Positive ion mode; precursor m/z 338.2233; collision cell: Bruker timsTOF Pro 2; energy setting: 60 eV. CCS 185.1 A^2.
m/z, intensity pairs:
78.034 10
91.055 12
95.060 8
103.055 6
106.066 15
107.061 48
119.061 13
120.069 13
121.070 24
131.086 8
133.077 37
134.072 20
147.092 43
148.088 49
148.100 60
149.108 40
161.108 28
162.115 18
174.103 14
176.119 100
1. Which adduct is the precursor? [M+H]+
2. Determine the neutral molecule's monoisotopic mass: 337.2154
3. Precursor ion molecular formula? C21H28N3O+
4. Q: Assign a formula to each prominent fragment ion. 176.119 C10H14N3+; 161.108 C10H13N2+; 149.108 C9H13N2+; 148.100 C9H12N2+; 148.088 C8H10N3+; 147.092 C9H11N2+; 133.077 C8H9N2+; 107.061 C6H7N2+
5. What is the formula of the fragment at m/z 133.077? C8H9N2+
6. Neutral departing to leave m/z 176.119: C11H14O
7. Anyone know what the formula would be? C21H27N3O
8. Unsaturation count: 10
9. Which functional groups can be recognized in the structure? secondary amine; aniline nitrogen; benzene ring; pyridine; pyrrolidine
10. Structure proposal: c1ccc(C2(NCc3ccc(N4CCCC4)nc3)CCOCC2)cc1
